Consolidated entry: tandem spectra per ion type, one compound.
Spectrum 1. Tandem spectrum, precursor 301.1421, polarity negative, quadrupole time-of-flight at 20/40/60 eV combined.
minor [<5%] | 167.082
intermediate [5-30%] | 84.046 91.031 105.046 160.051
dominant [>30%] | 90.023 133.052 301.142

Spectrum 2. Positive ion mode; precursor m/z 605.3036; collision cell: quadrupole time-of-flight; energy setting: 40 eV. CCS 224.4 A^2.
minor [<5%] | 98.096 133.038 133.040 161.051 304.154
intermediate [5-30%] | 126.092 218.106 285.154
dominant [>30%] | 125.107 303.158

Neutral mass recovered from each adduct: 302.1494 from 301.1421 as [M-H]-, 302.1482 from 605.3036 as [2M+H]+.
From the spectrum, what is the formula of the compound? C14H18N6O2
Main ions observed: from the [2M+H]+ precursor, 303.158 C14H19N6O2+; 126.092 C7H12NO+; 125.107 C7H13N2+
Which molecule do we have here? 3-methyl-N-[1-(2-oxopyrrolidin-1-yl)propan-2-yl]-3H-[1,2,3]triazolo[4,5-b]pyridine-6-carboxamide
Compound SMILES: CC(CN1CCCC1=O)NC(=O)c1cnc2c(c1)nnn2C
